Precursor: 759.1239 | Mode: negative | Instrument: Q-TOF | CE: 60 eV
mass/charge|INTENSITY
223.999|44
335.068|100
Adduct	[2M-H]-
Formula	C14H15F3N2O5S
Rdbe	7
Groups	carboxylic acid, lactam, sulfonamide, benzene ring, trifluoromethyl
Smiles	CC1(CNS(=O)(=O)c2ccc(C(=O)O)c(C(F)(F)F)c2)CCC(=O)N1
